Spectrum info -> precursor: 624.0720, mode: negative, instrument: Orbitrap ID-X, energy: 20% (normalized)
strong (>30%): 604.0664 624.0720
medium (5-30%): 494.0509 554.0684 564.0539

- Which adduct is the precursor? [M-H]-
- What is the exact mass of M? 625.0815
- what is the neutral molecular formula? C26H17ClF9N3O3
- Precursor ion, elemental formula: C26H16ClF9N3O3-
- Fragment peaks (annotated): 604.0664 C26H15ClF8N3O3-, 564.0539 C24H12ClF9N3O-
- Losses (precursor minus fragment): FH (hydrogen fluoride) to 604.0664
- How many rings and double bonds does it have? 15
- Class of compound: Naphthalenecarboxylic acids and derivatives
- Title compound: Afoxolaner
- Propose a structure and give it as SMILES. O=C(CNC(=O)c1ccc(C2=NOC(c3cc(Cl)cc(C(F)(F)F)c3)(C(F)(F)F)C2)c2ccccc12)NCC(F)(F)F
